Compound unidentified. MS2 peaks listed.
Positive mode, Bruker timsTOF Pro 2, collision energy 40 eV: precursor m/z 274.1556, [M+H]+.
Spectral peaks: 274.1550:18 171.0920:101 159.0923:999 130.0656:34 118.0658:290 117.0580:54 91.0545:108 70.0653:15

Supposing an [M+H]+ ion, M works out to 274.1556 - 1.0073 = 273.1483 Da.
Tolerance 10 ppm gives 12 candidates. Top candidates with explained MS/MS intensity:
C8H19N9S -0.3 ppm, 29%
C15H19N3O2 +2.2 ppm, 100%
C8H16FN9O +7.8 ppm, 100%
Parsimony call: C15H19N3O2 (+2.2 ppm, RDBE 8) beats C8H16FN9O, which covers the fragments equally but needs more heteroatom kinds.
Identify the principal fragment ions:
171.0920 C11H11N2+, loss of C4H9NO2
159.0923 C10H11N2+, loss of C5H9NO2
Product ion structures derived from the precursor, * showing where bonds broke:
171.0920 *Cc1cnc(C)n1-c1ccccc1
159.0923 *c1cnc(C)n1-c1ccccc1
Correct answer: Cc1ncc(CNCC2COCO2)n1-c1ccccc1 with formula C15H19N3O2
Can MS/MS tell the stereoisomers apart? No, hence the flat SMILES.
